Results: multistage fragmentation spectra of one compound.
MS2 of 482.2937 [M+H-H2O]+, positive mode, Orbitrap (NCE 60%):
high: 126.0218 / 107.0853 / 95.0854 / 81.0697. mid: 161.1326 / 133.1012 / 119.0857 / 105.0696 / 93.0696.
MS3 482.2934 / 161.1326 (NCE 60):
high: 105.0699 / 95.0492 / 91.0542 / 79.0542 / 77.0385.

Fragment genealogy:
C26H44NO5S+, minus C14H27NO5S gives C12H17+
Question: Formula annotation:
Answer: C26H45NO6S
Question: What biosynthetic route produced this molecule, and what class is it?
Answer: Terpenoids > Steroids
Question: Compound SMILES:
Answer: CC(CCC(=O)NCCS(=O)(=O)O)C1CCC2C3CCC4CC(O)CCC4(C)C3CC(O)C12C
Question: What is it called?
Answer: Taurodeoxycholic acid
